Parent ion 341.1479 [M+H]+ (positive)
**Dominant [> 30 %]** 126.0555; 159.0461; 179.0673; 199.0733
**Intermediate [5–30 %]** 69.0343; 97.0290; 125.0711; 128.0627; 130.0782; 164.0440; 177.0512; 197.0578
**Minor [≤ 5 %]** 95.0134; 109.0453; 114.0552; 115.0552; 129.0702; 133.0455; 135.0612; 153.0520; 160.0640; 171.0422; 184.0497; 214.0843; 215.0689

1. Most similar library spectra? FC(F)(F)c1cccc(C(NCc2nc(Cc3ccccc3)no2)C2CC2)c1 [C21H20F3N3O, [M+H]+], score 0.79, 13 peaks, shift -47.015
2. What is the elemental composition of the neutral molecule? C17H19F3N2O2
3. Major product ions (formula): 199.0733 C11H10F3+; 197.0578 C11H8F3+; 177.0512 C11H7F2+; 130.0782 C10H10+; 126.0555 C6H8NO2+; 125.0711 C6H9N2O+; 97.0290 C5H5O2+; 69.0343 C4H5O+
4. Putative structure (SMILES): CNC(=O)C1(C(=O)NC2CC(c3ccc(C(F)(F)F)cc3)C2)CC1
5. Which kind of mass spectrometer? Bruker timsTOF Pro 2
6. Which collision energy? 40 eV
7. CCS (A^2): 189.3
